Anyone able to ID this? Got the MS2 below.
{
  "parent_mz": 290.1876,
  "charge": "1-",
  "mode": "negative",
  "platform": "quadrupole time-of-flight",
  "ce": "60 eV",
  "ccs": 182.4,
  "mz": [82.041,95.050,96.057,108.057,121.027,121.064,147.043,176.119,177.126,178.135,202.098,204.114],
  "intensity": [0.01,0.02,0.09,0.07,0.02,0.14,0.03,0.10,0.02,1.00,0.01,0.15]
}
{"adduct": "[M-H]-", "formula": "C16H25N3O2", "smiles": "O=C(Nc1cc(C2CCCCCC2)[nH]n1)C1CCOCC1"}
